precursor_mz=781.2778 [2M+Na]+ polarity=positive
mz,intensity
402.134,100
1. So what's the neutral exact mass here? 379.1445
2. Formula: C20H18FN5O2
3. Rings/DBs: 14
4. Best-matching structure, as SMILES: O=C(Nc1ccccc1N1CCCC1=O)c1cn(Cc2cccc(F)c2)nn1
5. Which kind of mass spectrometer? Bruker timsTOF Pro 2
6. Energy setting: 40 eV
7. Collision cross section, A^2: 265.8
